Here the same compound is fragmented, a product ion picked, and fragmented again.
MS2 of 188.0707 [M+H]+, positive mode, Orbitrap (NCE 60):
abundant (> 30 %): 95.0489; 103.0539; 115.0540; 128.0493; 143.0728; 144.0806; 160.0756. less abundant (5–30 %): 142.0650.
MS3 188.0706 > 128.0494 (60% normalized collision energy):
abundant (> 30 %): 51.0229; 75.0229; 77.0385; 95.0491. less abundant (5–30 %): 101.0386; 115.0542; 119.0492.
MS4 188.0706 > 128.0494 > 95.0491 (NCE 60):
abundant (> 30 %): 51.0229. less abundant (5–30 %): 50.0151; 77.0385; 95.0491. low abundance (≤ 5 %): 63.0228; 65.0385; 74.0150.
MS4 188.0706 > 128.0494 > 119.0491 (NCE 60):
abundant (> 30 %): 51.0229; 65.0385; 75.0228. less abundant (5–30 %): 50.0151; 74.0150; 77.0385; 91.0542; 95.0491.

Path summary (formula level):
C11H10NO2+ -(C2H4O2)-> C9H6N+
FORMULA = C11H9NO2
SMILES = Cc1cc(C(=O)O)c2ccccc2n1
